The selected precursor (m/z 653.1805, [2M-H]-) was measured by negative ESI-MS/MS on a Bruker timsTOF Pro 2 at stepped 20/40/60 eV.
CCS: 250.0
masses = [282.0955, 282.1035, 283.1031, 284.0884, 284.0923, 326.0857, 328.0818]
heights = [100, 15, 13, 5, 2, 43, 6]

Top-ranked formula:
C18H17NO3S
Exercise: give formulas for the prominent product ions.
326.0857 C18H16NO3S-, 282.0955 C17H16NOS-
Substructures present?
carboxylic acid; amide; benzene ring; thiophene
2D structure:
C1(N(C(=O)c2ccc(C(=O)O)s2)C2CC2)CCc2ccccc21
